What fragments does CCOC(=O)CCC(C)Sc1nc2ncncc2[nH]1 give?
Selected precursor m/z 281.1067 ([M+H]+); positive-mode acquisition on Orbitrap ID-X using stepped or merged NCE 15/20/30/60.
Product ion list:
{"mz": [43.0177, 55.0540, 59.0489, 83.0489, 101.0595, 126.0118, 129.0908, 153.0229, 181.0542, 281.1067],
 "I": [0.032, 0.699, 0.146, 0.091, 0.329, 0.049, 1.000, 0.384, 0.338, 0.289],
 "label": ["C2H3O+", "C4H7+", "C3H7O+", "C5H7O+", "C5H9O2+", "", "C7H13O2+", "C5H5N4S+", "C7H9N4S+", "C12H17N4O2S+"]}
